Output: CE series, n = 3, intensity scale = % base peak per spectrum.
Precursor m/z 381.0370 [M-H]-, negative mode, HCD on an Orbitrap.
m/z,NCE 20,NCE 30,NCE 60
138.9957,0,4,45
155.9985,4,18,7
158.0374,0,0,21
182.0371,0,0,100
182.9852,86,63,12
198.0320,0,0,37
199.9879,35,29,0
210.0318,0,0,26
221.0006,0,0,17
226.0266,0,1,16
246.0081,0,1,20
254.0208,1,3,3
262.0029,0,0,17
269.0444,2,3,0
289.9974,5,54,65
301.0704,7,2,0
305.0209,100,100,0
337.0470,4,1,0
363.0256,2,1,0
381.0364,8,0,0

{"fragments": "305.0209 C15H10ClO5-, 289.9974 C14H7ClO5-, 262.0029 C13H7ClO4-, 246.0081 C13H7ClO3-, 199.9879 C8H5ClO4-, 182.9852 C8H4ClO3-, 155.9985 C7H5ClO2-, 138.9957 C7H4ClO-", "formula": "C17H15ClO8", "smiles": "COC(=O)c1cc(O)cc(OC)c1Oc1c(Cl)c(C)cc(O)c1C(=O)O"}
